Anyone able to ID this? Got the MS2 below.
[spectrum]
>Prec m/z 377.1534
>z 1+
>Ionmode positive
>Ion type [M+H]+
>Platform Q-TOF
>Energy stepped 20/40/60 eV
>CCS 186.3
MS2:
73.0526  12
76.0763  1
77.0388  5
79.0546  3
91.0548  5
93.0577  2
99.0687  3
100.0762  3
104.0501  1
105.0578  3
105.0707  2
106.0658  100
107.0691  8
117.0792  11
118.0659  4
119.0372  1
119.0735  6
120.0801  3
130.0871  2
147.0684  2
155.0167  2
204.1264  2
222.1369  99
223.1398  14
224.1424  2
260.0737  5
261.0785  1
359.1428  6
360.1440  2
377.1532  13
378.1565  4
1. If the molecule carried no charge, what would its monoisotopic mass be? 376.1457
2. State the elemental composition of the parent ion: C19H25N2O4S+
3. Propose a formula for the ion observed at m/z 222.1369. C12H18N2O2+
4. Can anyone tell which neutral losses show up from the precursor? H2O (water) to 359.1428
5. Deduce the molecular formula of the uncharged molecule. C19H24N2O4S
6. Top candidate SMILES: Cc1ccc(S(=O)(=O)N(CCC(=O)NCCCO)c2ccccc2)cc1
7. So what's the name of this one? N-(3-hydroxypropyl)-3-(N-phenyl-4-methylbenzenesulfonamido)propanamide
